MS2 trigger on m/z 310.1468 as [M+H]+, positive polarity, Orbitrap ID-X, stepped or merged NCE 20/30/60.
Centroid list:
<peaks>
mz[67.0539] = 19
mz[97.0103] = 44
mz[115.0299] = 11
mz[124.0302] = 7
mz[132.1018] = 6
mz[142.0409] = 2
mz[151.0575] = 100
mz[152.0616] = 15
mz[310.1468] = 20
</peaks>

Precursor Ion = C16H24NO3S+
Fragments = 151.0575 C9H11S+, 132.1018 C6H14NO2+, 97.0103 C5H5S+, 67.0539 C5H7+
Formula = C16H23NO3S
Rdbe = 6
Groups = amide; thiophene
Smiles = CN(CC1COCCO1)C(=O)C1(c2cccs2)CCCC1
